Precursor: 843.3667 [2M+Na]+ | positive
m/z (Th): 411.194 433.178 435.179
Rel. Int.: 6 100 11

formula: C20H30N2O5S
groups: amide; sulfonamide; benzene ring; piperidine
smiles: CCCS(=O)(=O)NC1CCN(C(=O)COc2cccc3c2OC(C)(C)C3)CC1
name: N-(1-{2-[(2,2-dimethyl-2,3-dihydro-1-benzofuran-7-yl)oxy]acetyl}piperidin-4-yl)propane-1-sulfonamide
instrument: Bruker timsTOF Pro 2
collision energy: 60 eV
ccs: 284.2
